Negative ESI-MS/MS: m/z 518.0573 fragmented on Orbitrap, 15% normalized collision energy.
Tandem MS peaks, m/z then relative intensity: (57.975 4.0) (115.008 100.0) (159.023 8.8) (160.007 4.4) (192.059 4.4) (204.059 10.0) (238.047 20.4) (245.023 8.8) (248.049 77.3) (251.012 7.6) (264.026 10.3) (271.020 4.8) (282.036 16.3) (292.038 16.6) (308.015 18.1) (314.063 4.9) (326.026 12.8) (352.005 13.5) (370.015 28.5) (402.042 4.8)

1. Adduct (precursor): [M-H]-
2. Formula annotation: C16H21N7O7S3
3. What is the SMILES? COC1(NC(=O)CSCC(N)C(=O)O)C(=O)N2C(C(=O)O)=C(CSc3nnnn3C)CSC21
4. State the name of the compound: Cefminox
